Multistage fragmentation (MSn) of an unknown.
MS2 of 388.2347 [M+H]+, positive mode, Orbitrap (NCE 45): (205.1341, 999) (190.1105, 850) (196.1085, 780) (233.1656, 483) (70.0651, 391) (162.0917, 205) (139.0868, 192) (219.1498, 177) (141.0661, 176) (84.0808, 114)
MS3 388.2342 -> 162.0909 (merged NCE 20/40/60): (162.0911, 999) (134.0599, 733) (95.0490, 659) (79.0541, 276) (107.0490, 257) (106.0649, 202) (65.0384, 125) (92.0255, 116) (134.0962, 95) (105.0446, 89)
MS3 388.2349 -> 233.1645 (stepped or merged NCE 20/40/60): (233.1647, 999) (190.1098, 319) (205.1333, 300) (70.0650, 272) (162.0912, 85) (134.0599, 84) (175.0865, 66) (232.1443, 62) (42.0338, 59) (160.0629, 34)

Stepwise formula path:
C20H30N5O3+ -(C10H18N4O2)-> C10H12NO+
C20H30N5O3+ -(C6H9N3O2)-> C14H21N2O+
Question: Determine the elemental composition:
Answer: C20H29N5O3
Question: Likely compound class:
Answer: Piperazines
Question: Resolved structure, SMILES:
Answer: COc1ccccc1N1CCN(CCCNc2cc(=O)n(C)c(=O)n2C)CC1
Question: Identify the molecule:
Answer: urapidil
